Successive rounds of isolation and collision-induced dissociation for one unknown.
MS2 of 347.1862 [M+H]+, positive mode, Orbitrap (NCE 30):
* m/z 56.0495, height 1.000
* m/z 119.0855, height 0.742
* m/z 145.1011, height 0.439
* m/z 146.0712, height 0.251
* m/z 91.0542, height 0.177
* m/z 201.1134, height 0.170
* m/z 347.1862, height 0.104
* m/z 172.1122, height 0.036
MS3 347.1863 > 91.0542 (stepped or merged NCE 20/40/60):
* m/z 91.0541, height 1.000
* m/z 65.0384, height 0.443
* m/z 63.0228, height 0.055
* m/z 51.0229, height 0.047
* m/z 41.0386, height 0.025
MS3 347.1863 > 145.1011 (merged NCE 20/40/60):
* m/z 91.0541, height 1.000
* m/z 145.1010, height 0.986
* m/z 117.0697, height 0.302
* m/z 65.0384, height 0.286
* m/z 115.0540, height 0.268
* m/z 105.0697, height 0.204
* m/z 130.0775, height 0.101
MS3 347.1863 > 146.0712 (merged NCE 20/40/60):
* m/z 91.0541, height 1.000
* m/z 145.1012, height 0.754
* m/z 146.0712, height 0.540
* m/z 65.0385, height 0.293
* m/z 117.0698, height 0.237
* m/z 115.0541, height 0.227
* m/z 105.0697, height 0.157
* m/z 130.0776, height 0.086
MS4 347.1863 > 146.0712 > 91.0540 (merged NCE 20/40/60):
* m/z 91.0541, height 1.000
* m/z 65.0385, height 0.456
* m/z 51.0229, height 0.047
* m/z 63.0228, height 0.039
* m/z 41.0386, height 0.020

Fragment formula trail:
C21H23N4O+ -(C14H16N4O)-> C7H7+
C21H23N4O+ -(C13H15NO)-> C8H8N3+ -(CHN3)-> C7H7+
What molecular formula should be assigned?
C21H22N4O
Candidate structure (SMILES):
CCC(C(=O)N1CC(n2cc(-c3ccccc3)nn2)C1)c1ccccc1
